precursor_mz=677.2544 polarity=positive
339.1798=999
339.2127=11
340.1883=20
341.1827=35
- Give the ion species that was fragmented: [2M+H]+
- State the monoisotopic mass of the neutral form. 338.1240
- Molecular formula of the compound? C15H14N8O2
- Instrument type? Bruker timsTOF Pro 2
- Collision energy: 40 eV
- CCS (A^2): 260.0
